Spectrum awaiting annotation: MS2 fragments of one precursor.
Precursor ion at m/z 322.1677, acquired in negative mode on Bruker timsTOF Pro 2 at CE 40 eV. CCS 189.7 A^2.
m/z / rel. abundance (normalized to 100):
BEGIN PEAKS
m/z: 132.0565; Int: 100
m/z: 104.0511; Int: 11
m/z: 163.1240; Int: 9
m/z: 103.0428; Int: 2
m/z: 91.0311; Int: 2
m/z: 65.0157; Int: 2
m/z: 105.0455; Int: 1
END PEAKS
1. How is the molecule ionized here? [M-H]-
2. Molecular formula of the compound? C18H21N5O
3. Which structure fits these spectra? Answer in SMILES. Cc1nc2ccnn2cc1C(=O)Nc1ccc(CCC(C)C)cn1
4. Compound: 5-methyl-N-[5-(3-methylbutyl)pyridin-2-yl]pyrazolo[1,5-a]pyrimidine-6-carboxamide
